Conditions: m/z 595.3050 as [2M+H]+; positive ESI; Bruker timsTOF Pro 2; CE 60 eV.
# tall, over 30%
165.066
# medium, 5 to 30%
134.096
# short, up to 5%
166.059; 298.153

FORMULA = C17H19N3O2
FRAGMENTS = 165.066 C8H9N2O2+; 134.096 C9H12N+
SMILES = c1(NC(=O)N2CCc3ccccc3C2)cn(C)c(=O)cc1C
NAME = N-(1,4-dimethyl-6-oxo-1,6-dihydropyridin-3-yl)-1,2,3,4-tetrahydroisoquinoline-2-carboxamide
